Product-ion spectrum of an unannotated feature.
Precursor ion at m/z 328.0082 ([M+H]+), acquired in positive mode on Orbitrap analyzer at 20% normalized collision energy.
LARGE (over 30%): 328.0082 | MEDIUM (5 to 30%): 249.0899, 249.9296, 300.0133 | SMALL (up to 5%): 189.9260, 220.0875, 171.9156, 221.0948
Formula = C15H10BrN3O
Name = 1-Azakenpaullone
Smiles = O=C1Cc2c([nH]c3ccc(Br)cc23)-c2ncccc2N1
